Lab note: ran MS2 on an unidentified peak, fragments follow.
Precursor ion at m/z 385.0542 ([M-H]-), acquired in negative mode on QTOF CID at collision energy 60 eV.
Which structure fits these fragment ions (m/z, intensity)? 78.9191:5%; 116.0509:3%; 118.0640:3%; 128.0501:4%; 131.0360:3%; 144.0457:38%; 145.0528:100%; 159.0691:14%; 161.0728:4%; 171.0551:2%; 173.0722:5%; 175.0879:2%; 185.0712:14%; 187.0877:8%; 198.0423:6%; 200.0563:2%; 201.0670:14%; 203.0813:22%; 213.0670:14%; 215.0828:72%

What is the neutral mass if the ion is [M-H]-? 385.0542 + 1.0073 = 386.0615 Da.
Allowing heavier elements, C19H19BrN2O2 fits at -3.9 ppm (RDBE 11).
Explaining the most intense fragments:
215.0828 C12H11N2O2-, loss of C7H7Br
213.0670 C12H9N2O2-, loss of C7H9Br
203.0813 C11H11N2O2-, loss of C8H7Br
201.0670 C11H9N2O2-, loss of C8H9Br
187.0877 C11H11N2O-, loss of C8H7BrO
185.0712 C11H9N2O-, loss of C8H9BrO
159.0691 C10H9NO-, loss of C9H9BrNO
145.0528 C9H7NO-, loss of C10H11BrNO
144.0457 C9H6NO-, loss of C10H12BrNO
Candidate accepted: CN(CCc1ccc(Br)cc1)C(=O)c1ccc2c(c1)CCC(=O)N2, C19H19BrN2O2.
